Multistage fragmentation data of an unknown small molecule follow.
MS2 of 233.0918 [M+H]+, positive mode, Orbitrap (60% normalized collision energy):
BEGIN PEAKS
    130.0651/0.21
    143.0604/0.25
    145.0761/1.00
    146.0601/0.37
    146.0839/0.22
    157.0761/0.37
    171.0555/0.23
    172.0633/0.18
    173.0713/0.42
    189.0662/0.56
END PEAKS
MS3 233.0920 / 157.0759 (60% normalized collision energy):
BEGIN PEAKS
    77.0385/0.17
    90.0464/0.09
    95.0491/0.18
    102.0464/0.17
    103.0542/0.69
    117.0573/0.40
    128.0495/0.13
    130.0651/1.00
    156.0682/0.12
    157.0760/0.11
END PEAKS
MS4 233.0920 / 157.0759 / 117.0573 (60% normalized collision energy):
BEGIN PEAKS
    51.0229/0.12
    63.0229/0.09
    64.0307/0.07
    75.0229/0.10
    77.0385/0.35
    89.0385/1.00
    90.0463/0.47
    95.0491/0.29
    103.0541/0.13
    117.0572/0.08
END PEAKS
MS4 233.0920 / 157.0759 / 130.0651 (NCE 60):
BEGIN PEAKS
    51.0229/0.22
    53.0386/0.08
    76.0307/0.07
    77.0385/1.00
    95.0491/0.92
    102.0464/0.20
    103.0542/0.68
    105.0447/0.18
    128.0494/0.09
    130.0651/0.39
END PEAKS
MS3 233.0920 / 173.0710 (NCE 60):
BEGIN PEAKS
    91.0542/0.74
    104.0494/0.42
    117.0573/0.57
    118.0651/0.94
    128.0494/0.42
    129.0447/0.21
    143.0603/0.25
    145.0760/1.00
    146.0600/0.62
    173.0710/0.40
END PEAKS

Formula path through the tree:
C12H13N2O3+, minus C2H4O3 gives C10H9N2+, minus C2H2N gives C8H7N+
C12H13N2O3+, minus C2H4O3 gives C10H9N2+, minus CHN gives C9H8N+
C12H13N2O3+, minus C2H4O2 gives C10H9N2O+
FORMULA	C12H12N2O3
SMILES	c1cccc(-n2ncc(C(=O)O)c2C)c1OC
NAME	1-(2-methoxyphenyl)-5-methyl-1H-pyrazole-4-carboxylic acid
